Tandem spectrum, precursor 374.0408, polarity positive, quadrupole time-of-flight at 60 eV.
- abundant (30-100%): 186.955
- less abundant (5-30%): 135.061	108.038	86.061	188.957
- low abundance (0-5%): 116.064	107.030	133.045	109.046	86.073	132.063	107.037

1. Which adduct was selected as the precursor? [M+H]+
2. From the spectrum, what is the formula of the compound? C15H17BrFNO4
3. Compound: 4-[3-(3-bromo-4-fluorophenyl)-2-methylpropanoyl]morpholine-2-carboxylic acid
4. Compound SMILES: CC(Cc1ccc(F)c(Br)c1)C(=O)N1CCOC(C(=O)O)C1
